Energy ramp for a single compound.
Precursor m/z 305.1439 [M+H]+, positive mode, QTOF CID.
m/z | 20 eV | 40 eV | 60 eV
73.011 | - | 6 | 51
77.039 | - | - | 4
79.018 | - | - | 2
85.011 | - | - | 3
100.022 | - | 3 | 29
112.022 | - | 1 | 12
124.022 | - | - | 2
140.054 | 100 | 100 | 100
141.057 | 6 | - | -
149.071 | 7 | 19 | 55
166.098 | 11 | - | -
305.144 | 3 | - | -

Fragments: 166.098 C8H12N3O+, 149.071 C8H9N2O+, 140.054 C7H10NS+, 100.022 C4H6NS+
Formula: C15H20N4OS
Smiles: n1cc(C)sc1C(C)(C)NC(=O)c1cc2n(n1)CCCC2
